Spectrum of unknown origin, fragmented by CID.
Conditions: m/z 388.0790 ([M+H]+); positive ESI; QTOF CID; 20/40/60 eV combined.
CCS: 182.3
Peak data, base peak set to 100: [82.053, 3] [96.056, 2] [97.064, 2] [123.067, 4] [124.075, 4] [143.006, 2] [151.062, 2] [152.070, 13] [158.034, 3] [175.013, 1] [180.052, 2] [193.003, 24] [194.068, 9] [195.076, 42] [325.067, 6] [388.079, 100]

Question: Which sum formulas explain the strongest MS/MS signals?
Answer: 194.068 C7H8N5O2+, 193.003 C8H5ClF3+, 123.067 C5H7N4+
Question: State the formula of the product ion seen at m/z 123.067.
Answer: C5H7N4+
Question: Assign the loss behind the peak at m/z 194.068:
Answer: C8H6ClF3
Question: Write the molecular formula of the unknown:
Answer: C15H13ClF3N5O2
Question: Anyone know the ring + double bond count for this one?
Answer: 10
Question: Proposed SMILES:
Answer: FC(F)(F)c1cc(CNc2nc3c(c(=O)[nH]c(=O)n3C)n2C)ccc1Cl
